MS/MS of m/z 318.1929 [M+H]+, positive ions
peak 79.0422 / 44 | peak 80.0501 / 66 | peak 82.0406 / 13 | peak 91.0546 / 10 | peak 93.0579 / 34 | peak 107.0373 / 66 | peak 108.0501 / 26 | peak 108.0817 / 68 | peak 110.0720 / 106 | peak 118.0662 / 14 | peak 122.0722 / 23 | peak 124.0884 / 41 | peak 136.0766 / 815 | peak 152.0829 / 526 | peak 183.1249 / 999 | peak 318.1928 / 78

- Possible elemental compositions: C16H23N5O2 (+1.4 ppm), C10H25F2N5O4 (-5.8 ppm), C14H22F3N5 (+9.1 ppm); 15 CHNOPSFCl formulas within 10 ppm
- Which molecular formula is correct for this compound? C16H23N5O2
- Rings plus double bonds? 8
- 2D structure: CCCc1[nH]ccc1C(=O)N(C)CC1OCCC1c1ncn[nH]1
- Instrument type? Bruker timsTOF Pro 2
- Collision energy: 20/40/60 eV combined
- Collision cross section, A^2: 175.6
